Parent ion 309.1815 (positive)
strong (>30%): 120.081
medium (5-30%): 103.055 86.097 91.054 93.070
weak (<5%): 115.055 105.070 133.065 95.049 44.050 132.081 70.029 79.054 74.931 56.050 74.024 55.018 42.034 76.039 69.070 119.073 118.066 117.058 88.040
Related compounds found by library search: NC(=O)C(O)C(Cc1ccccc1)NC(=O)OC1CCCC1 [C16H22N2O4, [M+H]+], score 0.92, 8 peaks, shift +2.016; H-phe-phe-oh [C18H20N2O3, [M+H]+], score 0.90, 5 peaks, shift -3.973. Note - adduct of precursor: [M+H]+. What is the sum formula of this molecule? C16H24N2O4. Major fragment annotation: 120.081 C8H10N+; 103.055 C8H7+; 86.097 C5H12N+. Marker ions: 91.054 = benzyl/tropylium, 86.097 = leucine/isoleucine immonium. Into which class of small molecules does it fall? Organic acids and derivatives > Peptidomimetics > Hybrid peptides. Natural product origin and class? Amino acids and Peptides / Small peptides / Dipeptides. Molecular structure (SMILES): CC(C)CC(NC(=O)C(O)C(N)Cc1ccccc1)C(=O)O. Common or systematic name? Bestatin. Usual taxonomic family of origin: Streptomycetaceae. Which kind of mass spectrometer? Orbitrap ID-X. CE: NCE 60.
